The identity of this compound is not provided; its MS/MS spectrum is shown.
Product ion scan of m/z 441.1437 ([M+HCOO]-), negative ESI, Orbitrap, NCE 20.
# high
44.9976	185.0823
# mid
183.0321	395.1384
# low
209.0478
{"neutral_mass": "396.1465", "precursor_ion": "C21H22ClN6O3-", "fragments": "395.1384 C20H20ClN6O-", "neutral_losses": "CH2O2 (formic acid from the adduct) to 395.1384", "formula": "C20H21ClN6O", "rdbe": "13", "groups": "urea, benzene ring, pyrazole, aryl chloride", "smiles": "O=C(NCCn1nc(-c2cnccn2)cc1C1CC1)NCc1ccc(Cl)cc1"}
